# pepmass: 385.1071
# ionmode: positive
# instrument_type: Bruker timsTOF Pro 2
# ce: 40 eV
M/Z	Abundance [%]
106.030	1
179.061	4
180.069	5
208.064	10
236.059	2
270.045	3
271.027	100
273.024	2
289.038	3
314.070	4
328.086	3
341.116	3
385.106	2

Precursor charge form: [M+H]+
Monoisotopic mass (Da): 384.0989
Based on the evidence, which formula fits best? C19H17ClN4O3
What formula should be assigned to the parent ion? C19H18ClN4O3+
What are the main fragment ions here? 341.116 C18H18ClN4O+, 314.070 C16H13ClN3O2+, 271.027 C14H8ClN2O2+, 270.045 C14H9ClN3O+, 179.061 C12H7N2+
How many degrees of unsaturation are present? 13
SMILES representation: CN1CCN(C(=O)c2cc(-c3ccco3)n(-c3cccc(Cl)c3)n2)CC1=O
